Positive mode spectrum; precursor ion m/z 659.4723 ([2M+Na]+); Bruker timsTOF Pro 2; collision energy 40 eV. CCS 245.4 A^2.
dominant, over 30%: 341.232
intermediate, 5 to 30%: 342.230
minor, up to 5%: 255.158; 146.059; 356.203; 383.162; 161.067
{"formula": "C18H30N4O", "fragments": "341.232 C18H30N4NaO+, 255.158 C13H20N4Na+", "smiles": "Cc1nn(C)c(C)c1CCNC(=O)N1CCCC1C1CCCC1"}
